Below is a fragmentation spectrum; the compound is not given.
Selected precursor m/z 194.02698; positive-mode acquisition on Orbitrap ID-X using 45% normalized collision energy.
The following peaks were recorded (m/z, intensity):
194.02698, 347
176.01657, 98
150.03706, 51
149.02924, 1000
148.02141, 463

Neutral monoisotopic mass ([M+H]+): 194.02698 - 1.0073 = 193.0197 Da
Mass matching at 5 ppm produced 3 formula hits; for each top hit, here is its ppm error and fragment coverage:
C9H7NO2S -0.2 ppm, 100%
C7HF2N5 -1.5 ppm, 0%
C4H8ClN5S +4.2 ppm, 0%
Peak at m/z 149.02924: consistent with C8H7NS+ from C9H7NO2S, impossible for C7HF2N5.
C9H7NO2S was retained as the molecular formula: -0.2 ppm, RDBE 7, best fragment agreement.
Assigned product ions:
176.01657 C9H6NOS+, loss of water (H2O)
150.03706 C8H8NS+, loss of carbon dioxide (CO2)
149.02924 C8H7NS+, loss of CHO2
148.02141 C8H6NS+, loss of formic acid (or H2O + CO) (CH2O2)
Annotation: O=C(O)Cc1ccc2ncsc2c1, C9H7NO2S
